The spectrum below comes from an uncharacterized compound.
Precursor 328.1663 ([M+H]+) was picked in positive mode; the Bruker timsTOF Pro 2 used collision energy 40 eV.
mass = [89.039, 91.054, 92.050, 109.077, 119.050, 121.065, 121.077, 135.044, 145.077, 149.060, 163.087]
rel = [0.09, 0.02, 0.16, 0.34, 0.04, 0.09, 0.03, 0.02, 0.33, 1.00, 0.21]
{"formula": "C18H21N3O3", "smiles": "c1(C(=O)NCCC(=O)Nc2ccc(C)cn2)cccc(COC)c1"}
